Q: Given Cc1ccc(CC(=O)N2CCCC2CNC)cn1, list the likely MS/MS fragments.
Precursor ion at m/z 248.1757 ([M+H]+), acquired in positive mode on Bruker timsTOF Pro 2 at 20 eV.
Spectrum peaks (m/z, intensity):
248.1759[0.234]
217.1339[1.000]
134.0601[0.665]
115.1232[0.485]
84.0808[0.222]
